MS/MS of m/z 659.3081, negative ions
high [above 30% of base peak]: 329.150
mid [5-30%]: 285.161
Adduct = [2M-H]-
Formula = C18H22N2O4
Fragments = 329.150 C18H21N2O4-, 285.161 C17H21N2O2-
Smiles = CC1(C(=O)O)CCN(C(=O)c2ccc(CN3CCCC3=O)cc2)C1
Instrument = Bruker timsTOF Pro 2
Collision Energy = 40 eV
Ccs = 249.9
